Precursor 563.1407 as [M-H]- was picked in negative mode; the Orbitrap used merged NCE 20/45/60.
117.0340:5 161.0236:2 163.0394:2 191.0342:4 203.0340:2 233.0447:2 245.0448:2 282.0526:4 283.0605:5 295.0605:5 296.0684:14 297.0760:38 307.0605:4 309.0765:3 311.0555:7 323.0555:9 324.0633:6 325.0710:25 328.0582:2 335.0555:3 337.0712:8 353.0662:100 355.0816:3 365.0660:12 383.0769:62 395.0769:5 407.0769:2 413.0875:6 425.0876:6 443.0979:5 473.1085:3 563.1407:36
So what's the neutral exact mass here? 564.1479. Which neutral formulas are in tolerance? C26H28O14 (+0.1 ppm), C21H36ClF6O2PS2 (-1.3 ppm), C25H23F3N4O8 (+2.1 ppm), C21H30Cl2N6O8 (-4.0 ppm), C23H31F2N2O8PS (-4.8 ppm); 384 CHNOPSFCl formulas within 5 ppm. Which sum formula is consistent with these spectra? C26H28O14. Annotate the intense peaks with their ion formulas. 383.0769 C20H15O8-; 353.0662 C19H13O7-; 297.0760 C17H13O5-. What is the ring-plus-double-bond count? 13. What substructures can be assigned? phenol, alcohol, benzene ring. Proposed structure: O=c1cc(-c2ccc(O)cc2)oc2c(C3OC(CO)C(O)C(O)C3O)c(O)c(C3OCC(O)C(O)C3O)c(O)c12. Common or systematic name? Vicenin-1. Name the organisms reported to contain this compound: Passiflora incarnata, Vicia faba, Vitex polygama, Trigonella foenum-graecum, among others.
